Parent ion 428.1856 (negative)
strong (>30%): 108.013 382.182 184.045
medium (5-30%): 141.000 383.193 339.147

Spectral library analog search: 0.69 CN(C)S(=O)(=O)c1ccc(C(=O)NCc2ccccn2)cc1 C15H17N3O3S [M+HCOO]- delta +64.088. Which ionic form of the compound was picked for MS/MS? [M+HCOO]-. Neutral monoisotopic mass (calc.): 383.1879. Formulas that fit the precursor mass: C18H29N3O4S (-1.3 ppm), C12H30N7O3PS (+1.4 ppm), C18H32ClF2NOS (+3.3 ppm), C19H25N7S (-4.7 ppm), C19H27F2N3OS (+8.1 ppm); 65 CHNOPSFCl formulas within 10 ppm. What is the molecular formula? C18H29N3O4S. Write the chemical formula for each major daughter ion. 383.193 C18H29N3O4S-; 382.182 C18H28N3O4S-; 184.045 C8H10NO2S-; 141.000 C6H5O2S-; 108.013 C2H6NO2S-. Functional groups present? amide, tertiary amine, sulfonamide, benzene ring, morpholine. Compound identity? 3-(dimethylsulfamoyl)-N-{[4-(2-methylpropyl)morpholin-2-yl]methyl}benzamide. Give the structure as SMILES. C1C(CNC(=O)c2cccc(S(=O)(=O)N(C)C)c2)OCCN1CC(C)C. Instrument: Bruker timsTOF Pro 2. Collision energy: 40 eV. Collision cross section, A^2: 200.6.
